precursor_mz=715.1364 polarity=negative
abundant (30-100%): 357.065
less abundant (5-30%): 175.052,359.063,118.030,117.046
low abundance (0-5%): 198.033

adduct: [2M-H]-
neutral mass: 358.0720
formula: C18H15ClN2O4
fragments: 357.065 C18H14ClN2O4-, 175.052 C9H7N2O2-, 118.030 C7H4NO-
smiles: N#Cc1ccc(OCC(=O)NC(CC(=O)O)c2ccccc2Cl)cc1
instrument: Bruker timsTOF Pro 2
collision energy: stepped 20/40/60 eV
ccs: 256.6
